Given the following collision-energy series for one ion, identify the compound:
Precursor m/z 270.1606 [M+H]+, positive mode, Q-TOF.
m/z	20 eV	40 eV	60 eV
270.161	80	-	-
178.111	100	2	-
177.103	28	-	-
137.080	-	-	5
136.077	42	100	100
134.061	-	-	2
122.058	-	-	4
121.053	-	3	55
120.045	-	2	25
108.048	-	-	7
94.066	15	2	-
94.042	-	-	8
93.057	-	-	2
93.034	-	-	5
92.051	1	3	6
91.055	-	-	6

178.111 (C10H14N2O+) rules the low-energy spectrum, and 136.077 (C8H10NO+) rules the high-energy one.
Determine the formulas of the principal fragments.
178.111 C10H14N2O+, 177.103 C10H13N2O+, 136.077 C8H10NO+, 121.053 C7H7NO+, 120.045 C7H6NO+, 94.066 C6H8N+
Give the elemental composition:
C16H19N3O
What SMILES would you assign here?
Oc1ccc(N2CCN(Cc3cccnc3)CC2)cc1
Proposed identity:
4-{4-[(pyridin-3-yl)methyl]piperazin-1-yl}phenol
